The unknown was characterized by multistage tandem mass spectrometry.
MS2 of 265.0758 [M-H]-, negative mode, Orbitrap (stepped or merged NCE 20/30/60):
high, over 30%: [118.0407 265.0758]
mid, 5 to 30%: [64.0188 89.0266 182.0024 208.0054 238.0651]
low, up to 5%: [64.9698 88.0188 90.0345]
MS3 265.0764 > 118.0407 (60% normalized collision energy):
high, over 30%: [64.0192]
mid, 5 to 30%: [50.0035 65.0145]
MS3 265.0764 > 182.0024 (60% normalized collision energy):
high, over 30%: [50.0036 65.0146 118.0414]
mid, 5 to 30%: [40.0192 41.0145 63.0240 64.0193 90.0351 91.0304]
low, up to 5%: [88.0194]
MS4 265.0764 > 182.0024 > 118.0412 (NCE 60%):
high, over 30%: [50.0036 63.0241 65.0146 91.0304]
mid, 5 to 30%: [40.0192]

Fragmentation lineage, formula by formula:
C11H13N4O2S- -(C5H9NO2S)-> C6H4N3-
C11H13N4O2S- -(C5H9N)-> C6H4N3O2S- -(O2S)-> C6H4N3-
Give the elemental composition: C11H14N4O2S. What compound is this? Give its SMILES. CCC1CC1NS(=O)(=O)c1cnn2ncccc12.
